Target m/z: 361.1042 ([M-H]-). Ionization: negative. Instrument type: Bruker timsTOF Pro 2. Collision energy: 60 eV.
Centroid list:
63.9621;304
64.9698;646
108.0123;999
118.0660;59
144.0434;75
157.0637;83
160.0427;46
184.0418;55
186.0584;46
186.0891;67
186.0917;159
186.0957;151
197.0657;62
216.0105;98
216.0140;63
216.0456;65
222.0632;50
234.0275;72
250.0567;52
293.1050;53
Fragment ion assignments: 186.0917 C12H12NO-, 118.0660 C8H8N-, 108.0123 C2H6NO2S-, 64.9698 HO2S-, 63.9621 O2S-. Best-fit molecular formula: C15H20F2N2O4S. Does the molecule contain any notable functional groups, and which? amide, sulfonamide, benzene ring, pyrrolidine. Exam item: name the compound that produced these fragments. 3-[(3S)-3-(difluoromethoxy)pyrrolidine-1-carbonyl]-N-ethyl-4-methylbenzene-1-sulfonamide. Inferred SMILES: C1CC(OC(F)F)CN1C(=O)c1cc(S(=O)(=O)NCC)ccc1C.
